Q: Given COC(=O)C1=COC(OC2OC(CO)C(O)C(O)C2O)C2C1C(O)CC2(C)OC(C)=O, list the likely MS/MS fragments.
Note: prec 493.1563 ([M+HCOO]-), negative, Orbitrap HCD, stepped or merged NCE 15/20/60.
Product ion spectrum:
44.9979:75 59.0135:36 68.9978:4 89.0241:2 101.0240:12 179.0558:6 225.0762:33 267.0864:3 285.0968:29 387.1278:17 447.1495:18 493.1540:100
